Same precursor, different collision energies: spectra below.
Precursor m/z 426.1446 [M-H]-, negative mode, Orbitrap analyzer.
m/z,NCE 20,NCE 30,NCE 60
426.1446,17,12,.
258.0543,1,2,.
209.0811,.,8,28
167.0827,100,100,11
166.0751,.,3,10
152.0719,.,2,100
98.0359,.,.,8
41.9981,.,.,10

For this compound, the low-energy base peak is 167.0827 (C8H11N2O2-) and the high-energy base peak is 152.0719 (C8H10NO2-).
Formula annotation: C20H21F4N3O3
Q: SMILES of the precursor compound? O=C(NCC1(c2cc(F)cc(C(F)(F)F)c2)CC1)Nc1cc(C2CCOCC2)on1
